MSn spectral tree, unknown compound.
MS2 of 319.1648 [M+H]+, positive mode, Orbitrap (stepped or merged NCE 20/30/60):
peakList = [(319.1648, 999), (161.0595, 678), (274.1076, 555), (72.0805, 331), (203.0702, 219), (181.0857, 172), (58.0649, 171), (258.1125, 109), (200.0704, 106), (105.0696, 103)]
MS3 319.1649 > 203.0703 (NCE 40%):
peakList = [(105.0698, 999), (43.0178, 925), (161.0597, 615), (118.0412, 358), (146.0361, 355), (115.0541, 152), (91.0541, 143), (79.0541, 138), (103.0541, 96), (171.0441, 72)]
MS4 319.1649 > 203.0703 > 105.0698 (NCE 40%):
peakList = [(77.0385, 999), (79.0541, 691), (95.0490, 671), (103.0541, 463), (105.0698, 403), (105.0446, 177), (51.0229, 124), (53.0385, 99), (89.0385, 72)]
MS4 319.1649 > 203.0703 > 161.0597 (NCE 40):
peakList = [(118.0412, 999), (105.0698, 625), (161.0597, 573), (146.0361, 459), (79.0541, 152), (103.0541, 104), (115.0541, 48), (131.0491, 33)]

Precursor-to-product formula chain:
C17H23N2O4+ -(C5H12N2O)-> C12H11O3+ -(C4H2O3)-> C8H9+
C17H23N2O4+ -(C5H12N2O)-> C12H11O3+ -(C2H2O)-> C10H9O2+
formula: C17H22N2O4
smiles: COc1ccccc1C1C(C(C)=O)=C(O)C(=O)N1CCN(C)C
